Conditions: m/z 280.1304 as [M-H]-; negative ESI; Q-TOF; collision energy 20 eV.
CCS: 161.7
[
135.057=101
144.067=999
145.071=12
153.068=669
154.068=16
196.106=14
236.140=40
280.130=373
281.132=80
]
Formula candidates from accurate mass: C13H19N3O4 (+0.4 ppm), C11H24NO5P (-5.5 ppm), C13H19F4NO (-9.3 ppm); 17 CHNOPSFCl formulas within 10 ppm. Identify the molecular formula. C13H19N3O4. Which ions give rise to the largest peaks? 236.140 C12H18N3O2-; 144.067 C6H10NO3-; 135.057 C7H7N2O-. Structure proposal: Cc1n[nH]c(C)c1CC(=O)N1CCOC(CC(=O)O)C1.
